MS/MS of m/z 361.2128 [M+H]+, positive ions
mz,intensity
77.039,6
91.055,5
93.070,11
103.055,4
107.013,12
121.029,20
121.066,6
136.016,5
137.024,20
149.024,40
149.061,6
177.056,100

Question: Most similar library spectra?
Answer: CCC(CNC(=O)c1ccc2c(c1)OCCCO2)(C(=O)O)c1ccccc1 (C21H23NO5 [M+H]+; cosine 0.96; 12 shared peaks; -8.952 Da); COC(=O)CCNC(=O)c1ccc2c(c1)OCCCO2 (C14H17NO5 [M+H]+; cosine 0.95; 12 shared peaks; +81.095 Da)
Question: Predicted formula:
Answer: C20H28N2O4
Question: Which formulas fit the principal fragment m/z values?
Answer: 177.056 C10H9O3+, 149.024 C8H5O3+, 137.024 C7H5O3+, 121.029 C7H5O2+, 107.013 C6H3O2+
Question: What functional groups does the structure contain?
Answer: amide, tertiary amine, benzene ring, piperidine, morpholine
Question: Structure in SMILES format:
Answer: O=C(c1ccc2c(c1)OCCCO2)N1CCCC(CN2CCOCC2)C1
Question: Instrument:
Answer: Bruker timsTOF Pro 2
Question: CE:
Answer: 60 eV
Question: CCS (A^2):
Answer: 188.9
